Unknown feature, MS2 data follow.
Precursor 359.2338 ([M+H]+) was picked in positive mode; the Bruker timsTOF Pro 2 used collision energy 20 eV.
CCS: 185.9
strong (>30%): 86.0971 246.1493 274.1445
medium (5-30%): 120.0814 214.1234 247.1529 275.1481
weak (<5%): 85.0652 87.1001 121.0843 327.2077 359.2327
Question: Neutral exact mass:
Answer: 358.2256
Question: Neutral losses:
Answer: C5H11N (piperidine) to 274.1445
Question: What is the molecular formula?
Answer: C21H30N2O3
Question: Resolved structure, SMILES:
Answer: COC1(CC(=O)NC(Cc2ccccc2)C(=O)N2CCCCC2)CCC1
